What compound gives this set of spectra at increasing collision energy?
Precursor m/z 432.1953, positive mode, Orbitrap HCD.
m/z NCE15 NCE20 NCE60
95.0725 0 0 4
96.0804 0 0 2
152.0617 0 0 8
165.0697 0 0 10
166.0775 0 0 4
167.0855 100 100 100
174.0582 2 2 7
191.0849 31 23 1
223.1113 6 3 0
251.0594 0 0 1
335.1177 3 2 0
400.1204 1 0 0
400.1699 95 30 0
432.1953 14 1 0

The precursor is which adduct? [M+H]+. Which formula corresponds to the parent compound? C22H29N3O4S. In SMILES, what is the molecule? COC1(CNC(=O)NC(c2ccccc2)c2ccccc2)CCN(S(C)(=O)=O)CC1.
